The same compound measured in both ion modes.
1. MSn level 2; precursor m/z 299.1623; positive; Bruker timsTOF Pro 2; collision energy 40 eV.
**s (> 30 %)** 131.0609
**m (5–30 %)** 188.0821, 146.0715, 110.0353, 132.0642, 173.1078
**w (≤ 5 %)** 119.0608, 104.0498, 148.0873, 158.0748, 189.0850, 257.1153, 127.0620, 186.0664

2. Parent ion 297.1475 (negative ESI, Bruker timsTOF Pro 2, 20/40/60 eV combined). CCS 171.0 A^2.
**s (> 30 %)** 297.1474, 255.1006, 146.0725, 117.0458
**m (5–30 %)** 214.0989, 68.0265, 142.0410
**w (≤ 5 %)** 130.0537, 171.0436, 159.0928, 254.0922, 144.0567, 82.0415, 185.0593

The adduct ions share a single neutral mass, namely 298.1550 from 299.1623 as [M+H]+; 298.1548 from 297.1475 as [M-H]-.
Suggest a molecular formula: C15H18N6O
Exercise: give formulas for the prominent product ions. from the [M+H]+ precursor, 188.0821 C10H10N3O+; 173.1078 C11H13N2+; 146.0715 C8H8N3+; 131.0609 C8H7N2+; 110.0353 C4H4N3O+
Identify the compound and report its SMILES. CC(C)n1c(CNC(=O)Cn2cncn2)nc2ccccc21
